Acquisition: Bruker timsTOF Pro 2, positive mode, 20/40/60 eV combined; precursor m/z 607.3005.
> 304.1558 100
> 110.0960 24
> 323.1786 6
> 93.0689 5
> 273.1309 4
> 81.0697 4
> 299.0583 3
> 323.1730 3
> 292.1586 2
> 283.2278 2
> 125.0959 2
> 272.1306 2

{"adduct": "[2M+H]+", "neutral_mass": "303.1471", "formula": "C17H21NO4", "precursor_ion": "C34H43N2O8+", "smiles": "COC1CC(NC(=O)Cc2cccc(C(=O)O)c2)C12CCC2"}
